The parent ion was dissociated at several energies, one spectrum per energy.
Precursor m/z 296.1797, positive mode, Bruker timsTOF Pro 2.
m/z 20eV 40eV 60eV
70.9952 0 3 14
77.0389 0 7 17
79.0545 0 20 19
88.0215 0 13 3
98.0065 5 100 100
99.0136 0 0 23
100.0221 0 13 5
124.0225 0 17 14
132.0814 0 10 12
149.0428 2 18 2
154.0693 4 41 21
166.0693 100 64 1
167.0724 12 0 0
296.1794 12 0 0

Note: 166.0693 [C9H12NS+] is the top peak at low CE, replaced by 98.0065 [C4H4NS+] once the energy is high.
Q: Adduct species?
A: [M+H]+
Q: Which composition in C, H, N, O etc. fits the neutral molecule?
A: C15H25N3OS
Q: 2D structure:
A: CC(C)(C)N(CC(N)=O)Cc1cnc(C2CCCC2)s1
Q: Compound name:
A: 2-{tert-butyl[(2-cyclopentyl-1,3-thiazol-5-yl)methyl]amino}acetamide
